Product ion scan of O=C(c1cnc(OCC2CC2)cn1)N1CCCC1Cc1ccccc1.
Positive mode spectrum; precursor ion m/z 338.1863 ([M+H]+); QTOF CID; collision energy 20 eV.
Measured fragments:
123.0195  7 <C5H3N2O2+>
140.0460  8
145.1017  21 <C11H13+>
152.0459  9 <C6H6N3O2+>
177.0663  43 <C9H9N2O2+>
206.0928  12 <C10H12N3O2+>
284.1398  100 <C16H18N3O2+>
338.1870  66 <C20H24N3O2+>
CCS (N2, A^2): 183.3
